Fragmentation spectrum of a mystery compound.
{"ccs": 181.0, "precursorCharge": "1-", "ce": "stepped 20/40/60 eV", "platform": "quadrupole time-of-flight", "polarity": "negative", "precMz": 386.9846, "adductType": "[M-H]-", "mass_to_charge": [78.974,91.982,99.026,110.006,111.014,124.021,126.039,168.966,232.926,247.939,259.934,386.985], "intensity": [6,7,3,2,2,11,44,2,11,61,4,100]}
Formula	C14H17BrN2O2S2
Smiles	C(C)c1cnc(CCNS(=O)(=O)Cc2cccc(Br)c2)s1
